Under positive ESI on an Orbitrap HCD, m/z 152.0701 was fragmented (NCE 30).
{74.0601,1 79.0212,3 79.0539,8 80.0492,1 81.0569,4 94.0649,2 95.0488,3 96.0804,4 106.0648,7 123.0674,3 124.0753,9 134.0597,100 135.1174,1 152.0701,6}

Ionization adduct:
[M+H-H2O]+
Anyone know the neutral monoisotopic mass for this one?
169.0739
Neutral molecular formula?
C8H11NO3
Rings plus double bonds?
4
Predicted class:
Pyridines and derivatives / Pyridoxines
Can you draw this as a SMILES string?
c1(CO)c(CO)cnc(C)c1O
What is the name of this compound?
pyridoxine
What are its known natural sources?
Homo sapiens, Escherichia coli
